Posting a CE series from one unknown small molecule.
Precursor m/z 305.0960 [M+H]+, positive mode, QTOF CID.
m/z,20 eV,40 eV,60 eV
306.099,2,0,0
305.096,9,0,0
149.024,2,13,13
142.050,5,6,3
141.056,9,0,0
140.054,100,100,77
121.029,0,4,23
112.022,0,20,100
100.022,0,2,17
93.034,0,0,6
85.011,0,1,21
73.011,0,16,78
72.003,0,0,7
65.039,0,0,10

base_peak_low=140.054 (C7H10NS+); base_peak_high=112.022 (C5H6NS+)
1. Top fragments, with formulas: 149.024 C8H5O3+; 140.054 C7H10NS+; 121.029 C7H5O2+; 112.022 C5H6NS+; 100.022 C4H6NS+
2. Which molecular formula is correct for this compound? C15H16N2O3S
3. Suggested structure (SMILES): CCC(NC(=O)c1ccc(C(=O)O)cc1)c1ncc(C)s1
